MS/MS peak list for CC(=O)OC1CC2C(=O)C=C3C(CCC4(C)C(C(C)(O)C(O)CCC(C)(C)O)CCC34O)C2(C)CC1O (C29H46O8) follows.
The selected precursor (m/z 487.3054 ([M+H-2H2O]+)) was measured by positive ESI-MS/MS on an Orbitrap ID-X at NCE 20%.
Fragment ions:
99.0801 32 C6H11O+
343.1905 27 C21H27O4+
409.2736 50 C27H37O3+
413.2323 100 C25H33O5+
469.2953 52 C29H41O5+
487.3044 44 C29H43O6+
